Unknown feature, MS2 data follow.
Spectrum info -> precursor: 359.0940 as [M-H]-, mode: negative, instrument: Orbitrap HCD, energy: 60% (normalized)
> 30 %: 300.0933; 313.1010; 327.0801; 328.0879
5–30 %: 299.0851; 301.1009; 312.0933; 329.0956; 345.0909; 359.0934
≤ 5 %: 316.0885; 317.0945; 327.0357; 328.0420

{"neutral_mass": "360.1023", "precursor_ion": "C20H12FN4O2-", "fragments": "328.0879 C20H11FN3O-; 327.0801 C20H10FN3O-; 313.1010 C20H12FN3-", "neutral_losses": "NO2 (a nitro radical) to 313.1010", "formula": "C20H13FN4O2", "rdbe": "16", "class": "Azoles / Imidazoles", "groups": "nitro, benzene ring, pyridine, imidazole, aryl fluoride", "smiles": "O=[N+]([O-])c1ccc(-c2nc(-c3ccc(F)cc3)c(-c3ccncc3)[nH]2)cc1"}
